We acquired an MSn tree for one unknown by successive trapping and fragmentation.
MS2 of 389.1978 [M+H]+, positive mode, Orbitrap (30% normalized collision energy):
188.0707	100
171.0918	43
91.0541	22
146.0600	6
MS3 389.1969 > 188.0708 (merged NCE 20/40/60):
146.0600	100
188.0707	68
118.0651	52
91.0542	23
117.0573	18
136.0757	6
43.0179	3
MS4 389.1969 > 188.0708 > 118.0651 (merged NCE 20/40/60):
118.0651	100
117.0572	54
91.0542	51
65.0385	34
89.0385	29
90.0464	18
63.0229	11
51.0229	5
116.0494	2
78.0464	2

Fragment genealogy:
C23H25N4O2+ -(C12H15N3)-> C11H10NO2+ -(C3H2O2)-> C8H8N+
1. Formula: C23H24N4O2
2. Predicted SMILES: CC(=O)N1CCc2cc(C(=O)N(C)Cc3nccn3Cc3ccccc3)ccc21
